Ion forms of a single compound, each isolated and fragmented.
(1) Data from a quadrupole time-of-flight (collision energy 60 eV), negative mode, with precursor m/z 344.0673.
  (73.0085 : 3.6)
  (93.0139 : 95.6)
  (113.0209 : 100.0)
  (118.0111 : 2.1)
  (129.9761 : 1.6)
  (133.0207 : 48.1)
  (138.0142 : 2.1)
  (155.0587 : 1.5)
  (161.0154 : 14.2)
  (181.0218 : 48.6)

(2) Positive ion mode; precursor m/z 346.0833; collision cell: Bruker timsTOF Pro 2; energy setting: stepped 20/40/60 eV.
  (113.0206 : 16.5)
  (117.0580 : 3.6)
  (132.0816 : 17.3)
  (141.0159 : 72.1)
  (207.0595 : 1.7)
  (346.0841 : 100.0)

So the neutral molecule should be 345.0746 from 344.0673 as [M-H]-, 345.0760 from 346.0833 as [M+H]+.
{"formula": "C17H13F2N3OS", "fragments": "from the [M-H]- precursor, 113.0209 C6H3F2-; 93.0139 C6H2F-; 73.0085 C6H-", "smiles": "Cc1ccc(-c2nnc(NC(=O)c3ccc(F)cc3F)s2)c(C)c1"}
